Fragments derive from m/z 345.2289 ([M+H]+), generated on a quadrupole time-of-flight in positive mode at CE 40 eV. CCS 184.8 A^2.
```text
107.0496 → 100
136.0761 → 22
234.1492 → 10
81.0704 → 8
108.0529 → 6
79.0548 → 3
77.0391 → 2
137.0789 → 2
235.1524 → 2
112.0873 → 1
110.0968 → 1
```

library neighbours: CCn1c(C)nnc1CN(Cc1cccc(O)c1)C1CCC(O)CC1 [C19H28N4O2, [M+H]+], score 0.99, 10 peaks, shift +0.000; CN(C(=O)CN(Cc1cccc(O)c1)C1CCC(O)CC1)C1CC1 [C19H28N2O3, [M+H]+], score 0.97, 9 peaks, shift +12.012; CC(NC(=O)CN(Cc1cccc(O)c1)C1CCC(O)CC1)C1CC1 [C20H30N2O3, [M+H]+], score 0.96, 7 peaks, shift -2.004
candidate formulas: C12H28N10S (-0.8 ppm), C19H28N4O2 (+1.2 ppm), C14H28F4N4O (+4.9 ppm); 23 CHNOPSFCl formulas within 10 ppm
formula: C19H28N4O2
fragments: 234.1492 C14H20NO2+; 136.0761 C8H10NO+; 107.0496 C7H7O+; 81.0704 C6H9+
groups: phenol, alcohol, tertiary amine, benzene ring
smiles: CCc1nnc(CN(Cc2cccc(O)c2)C2CCC(O)CC2)n1C
